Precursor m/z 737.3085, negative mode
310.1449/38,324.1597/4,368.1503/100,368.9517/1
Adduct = [2M-H]-
Formula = C21H23NO5
Groups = carboxylic acid; amide; benzene ring
Name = 2-(4-{2-[(5,6-dimethyl-2,3-dihydro-1-benzofuran-2-yl)formamido]ethyl}phenoxy)acetic acid
Smiles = Cc1cc2c(cc1C)OC(C(=O)NCCc1ccc(OCC(=O)O)cc1)C2
Instrument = Bruker timsTOF Pro 2
Collision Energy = 40 eV
Ccs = 255.7
